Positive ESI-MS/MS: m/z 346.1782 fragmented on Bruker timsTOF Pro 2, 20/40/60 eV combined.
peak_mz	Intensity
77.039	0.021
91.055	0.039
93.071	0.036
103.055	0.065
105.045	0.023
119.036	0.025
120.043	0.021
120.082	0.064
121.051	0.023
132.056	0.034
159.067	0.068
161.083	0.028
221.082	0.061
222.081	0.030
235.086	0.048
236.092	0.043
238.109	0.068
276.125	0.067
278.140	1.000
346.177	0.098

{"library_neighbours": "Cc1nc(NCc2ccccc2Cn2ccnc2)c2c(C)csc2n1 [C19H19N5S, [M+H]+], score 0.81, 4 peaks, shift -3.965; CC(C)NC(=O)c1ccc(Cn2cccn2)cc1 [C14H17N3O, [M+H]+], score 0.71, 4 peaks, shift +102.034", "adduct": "[M+H]+", "formula": "C19H19N7", "fragments": "278.140 C16H16N5+, 276.125 C16H14N5+, 238.109 C13H12N5+, 235.086 C13H9N5+, 221.082 C13H9N4+, 159.067 C8H7N4+, 120.082 C8H10N+, 103.055 C8H7+", "diagnostic_ions": "91.055 = benzyl/tropylium", "smiles": "c1ccc(Cn2ccnc2)c(CNc2ncnc3c2ncn3C2CC2)c1", "name": "9-cyclopropyl-N-({2-[(1H-imidazol-1-yl)methyl]phenyl}methyl)-9H-purin-6-amine"}
